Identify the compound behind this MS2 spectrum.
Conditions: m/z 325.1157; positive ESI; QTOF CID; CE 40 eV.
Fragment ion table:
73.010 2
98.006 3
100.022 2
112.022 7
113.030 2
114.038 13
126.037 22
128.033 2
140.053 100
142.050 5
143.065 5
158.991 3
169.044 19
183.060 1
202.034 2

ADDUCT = [M+H]+
FORMULA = C14H20N4OS2
SMILES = CCC(NC(=O)NCC(C)c1nccs1)c1nc(C)cs1
